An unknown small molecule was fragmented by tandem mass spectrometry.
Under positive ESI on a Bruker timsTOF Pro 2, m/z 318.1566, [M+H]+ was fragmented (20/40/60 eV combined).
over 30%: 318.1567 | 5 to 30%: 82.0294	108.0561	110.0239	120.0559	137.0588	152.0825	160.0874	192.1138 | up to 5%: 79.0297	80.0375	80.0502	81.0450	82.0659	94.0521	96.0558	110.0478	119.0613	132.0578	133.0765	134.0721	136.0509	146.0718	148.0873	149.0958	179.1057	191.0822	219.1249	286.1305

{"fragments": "192.1138 C10H14N3O+; 160.0874 C9H10N3+; 152.0825 C7H10N3O+; 120.0559 C6H6N3+; 110.0239 C5H4NO2+; 108.0561 C5H6N3+; 82.0294 C4H4NO+; 80.0375 C4H4N2+", "formula": "C15H19N5O3", "groups": "amide, methoxy, aniline nitrogen, pyrrolidine, pyrimidine", "smiles": "COC1CC(CNC(=O)c2cc(C)no2)N(c2ccncn2)C1"}
